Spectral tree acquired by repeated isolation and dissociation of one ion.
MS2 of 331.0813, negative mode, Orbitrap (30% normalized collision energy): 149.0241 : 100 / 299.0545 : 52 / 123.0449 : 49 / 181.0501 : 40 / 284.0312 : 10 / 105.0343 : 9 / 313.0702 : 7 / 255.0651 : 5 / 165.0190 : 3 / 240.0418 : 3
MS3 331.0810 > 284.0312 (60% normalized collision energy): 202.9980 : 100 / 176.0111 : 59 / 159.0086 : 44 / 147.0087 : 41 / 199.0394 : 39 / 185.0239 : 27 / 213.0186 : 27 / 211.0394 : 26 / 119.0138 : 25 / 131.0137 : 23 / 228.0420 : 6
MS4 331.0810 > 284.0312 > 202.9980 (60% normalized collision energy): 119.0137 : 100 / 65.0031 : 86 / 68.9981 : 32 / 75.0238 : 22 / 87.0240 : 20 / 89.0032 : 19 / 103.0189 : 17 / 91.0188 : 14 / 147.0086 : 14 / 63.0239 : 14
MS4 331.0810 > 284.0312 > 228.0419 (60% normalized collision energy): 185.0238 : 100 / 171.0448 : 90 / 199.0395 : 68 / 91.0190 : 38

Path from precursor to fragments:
C17H15O7- -(C2H7O)-> C15H8O6- -(C2O2)-> C13H8O4-
1. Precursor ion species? [M-H]-
2. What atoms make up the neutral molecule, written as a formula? C17H16O7
3. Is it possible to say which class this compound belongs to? Benzophenones
4. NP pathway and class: Polyketides / Aromatic polyketides
5. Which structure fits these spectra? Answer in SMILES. COC(=O)c1cc(OC)cc(O)c1C(=O)c1c(O)cc(C)cc1O
6. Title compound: Isosulochrin
